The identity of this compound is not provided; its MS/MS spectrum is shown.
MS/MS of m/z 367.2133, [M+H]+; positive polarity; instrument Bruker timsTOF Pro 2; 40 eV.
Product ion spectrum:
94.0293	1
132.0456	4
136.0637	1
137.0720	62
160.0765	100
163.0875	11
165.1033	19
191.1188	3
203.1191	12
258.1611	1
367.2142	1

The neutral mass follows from [M+H]+ as 367.2133 - 1.0073 = 366.2060 Da.
Even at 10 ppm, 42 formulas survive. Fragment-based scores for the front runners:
C21H26N4O2 +1.2 ppm, 100%
C18H27FN4O3 -1.9 ppm, 100%
C19H31N2O3P -3.3 ppm, 99%
C14H23FN10O +5.4 ppm, 100%
C18H30N4O2S -8.0 ppm, 100%
Coverage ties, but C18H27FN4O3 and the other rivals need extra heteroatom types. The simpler C21H26N4O2 is right (+1.2 ppm; RDBE 11).
Subformula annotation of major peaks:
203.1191 C12H15N2O+, loss of C9H12N2O
165.1033 C9H13N2O+, loss of C12H14N2O
163.0875 C9H11N2O+, loss of C12H16N2O
160.0765 C10H10NO+, loss of C11H17N3O
137.0720 C7H9N2O+, loss of C14H18N2O
Possible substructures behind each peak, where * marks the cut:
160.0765 *CCCc1nc2ccccc2o1
137.0720 *N(*)c1cccc(OCC)n1
Correct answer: CCOc1cccc(N2CCN(CCCc3nc4ccccc4o3)CC2)n1 with formula C21H26N4O2
